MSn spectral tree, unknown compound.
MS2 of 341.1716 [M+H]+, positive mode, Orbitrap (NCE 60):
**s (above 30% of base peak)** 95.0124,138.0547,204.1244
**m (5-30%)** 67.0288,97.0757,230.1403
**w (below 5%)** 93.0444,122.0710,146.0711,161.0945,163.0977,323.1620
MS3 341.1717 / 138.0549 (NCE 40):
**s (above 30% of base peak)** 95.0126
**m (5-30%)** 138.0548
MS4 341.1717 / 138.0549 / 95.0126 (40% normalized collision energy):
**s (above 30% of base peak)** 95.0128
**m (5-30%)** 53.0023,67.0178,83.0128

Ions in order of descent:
C17H21N6O2+, minus C10H13N5 gives C7H8NO2+, minus C2H5N gives C5H3O2+
Q: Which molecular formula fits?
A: C17H20N6O2
Q: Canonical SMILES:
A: c1(C(=O)NCCNc2cc(-n3nc(C)cc3C)nc(C)n2)ccco1
